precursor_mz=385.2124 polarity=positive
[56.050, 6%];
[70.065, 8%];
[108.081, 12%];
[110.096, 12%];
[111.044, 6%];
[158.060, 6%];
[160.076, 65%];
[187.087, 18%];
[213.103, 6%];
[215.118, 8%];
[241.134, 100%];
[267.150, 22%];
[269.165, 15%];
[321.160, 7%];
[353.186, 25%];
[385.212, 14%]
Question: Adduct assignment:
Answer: [M+H]+
Question: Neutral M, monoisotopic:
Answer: 384.2049
Question: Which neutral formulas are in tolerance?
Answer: C22H28N2O4 (+0.6 ppm), C25H27F3 (-3.5 ppm), C19H35ClF2OS (-3.6 ppm), C17H28F4N2O3 (+4.0 ppm), C21H33ClO4 (-4.2 ppm); 30 CHNOPSFCl formulas within 5 ppm
Question: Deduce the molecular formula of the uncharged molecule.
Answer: C22H28N2O4
Question: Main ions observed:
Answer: 353.186 C21H25N2O3+, 269.165 C17H21N2O+, 267.150 C17H19N2O+, 241.134 C15H17N2O+, 187.087 C11H11N2O+, 160.076 C10H10NO+, 110.096 C7H12N+, 108.081 C7H10N+
Question: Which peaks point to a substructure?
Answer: 70.065 = pyrrolinium (proline/pyrrolidine immonium)
Question: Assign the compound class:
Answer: Organoheterocyclic compounds > Indolizidines
Question: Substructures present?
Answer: ester; lactam; methoxy; tertiary amine; benzene ring; piperidine; pyrrolidine
Question: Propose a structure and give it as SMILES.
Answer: C12(CCN3CC(CC)C(C(=COC)C(=O)OC)CC31)C(=O)Nc1ccccc12
Question: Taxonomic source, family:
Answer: Rubiaceae
Question: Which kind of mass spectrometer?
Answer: Orbitrap ID-X
Question: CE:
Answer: NCE 45%
